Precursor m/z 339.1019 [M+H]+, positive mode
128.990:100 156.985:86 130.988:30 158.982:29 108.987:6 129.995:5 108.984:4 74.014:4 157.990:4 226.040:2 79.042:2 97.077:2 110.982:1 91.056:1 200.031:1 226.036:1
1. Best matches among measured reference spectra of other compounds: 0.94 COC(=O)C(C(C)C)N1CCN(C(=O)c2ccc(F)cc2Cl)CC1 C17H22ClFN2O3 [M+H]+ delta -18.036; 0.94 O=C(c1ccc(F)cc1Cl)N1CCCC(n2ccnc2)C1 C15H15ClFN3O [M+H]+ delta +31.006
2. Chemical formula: C15H16ClFN4O2
3. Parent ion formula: C15H17ClFN4O2+
4. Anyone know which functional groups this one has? amide; tertiary amine; benzene ring; piperazine; aryl fluoride; aryl chloride
5. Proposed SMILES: Cc1nc(CN2CCN(C(=O)c3ccc(Cl)c(F)c3)CC2)no1
6. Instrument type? Bruker timsTOF Pro 2
7. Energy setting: 60 eV
8. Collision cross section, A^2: 184.5
